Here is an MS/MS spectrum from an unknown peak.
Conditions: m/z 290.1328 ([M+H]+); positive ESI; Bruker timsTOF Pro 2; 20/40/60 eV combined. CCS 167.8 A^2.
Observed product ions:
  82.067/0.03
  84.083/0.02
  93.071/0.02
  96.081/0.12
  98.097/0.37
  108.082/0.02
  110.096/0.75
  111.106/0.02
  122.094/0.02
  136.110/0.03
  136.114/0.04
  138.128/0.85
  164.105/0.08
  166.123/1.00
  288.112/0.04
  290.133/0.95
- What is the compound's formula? C15H19N3OS
- Functional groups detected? tertiary amine, piperidine, pyrrolidine, thiophene
- Suggested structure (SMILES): CC1CC2CCC(c3nc(-c4ccsc4)no3)CN2C1
